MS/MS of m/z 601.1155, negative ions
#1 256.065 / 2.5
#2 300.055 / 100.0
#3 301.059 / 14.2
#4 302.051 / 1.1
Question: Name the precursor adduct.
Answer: [2M-H]-
Question: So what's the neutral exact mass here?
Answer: 301.0620
Question: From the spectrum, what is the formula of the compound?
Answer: C12H15NO6S
Question: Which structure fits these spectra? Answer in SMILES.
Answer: c1cc(S(=O)(=O)N2CC(C(=O)O)C2)c(OC)cc1OC
Question: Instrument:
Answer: Bruker timsTOF Pro 2
Question: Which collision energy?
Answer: 20 eV
Question: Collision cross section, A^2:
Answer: 222.4
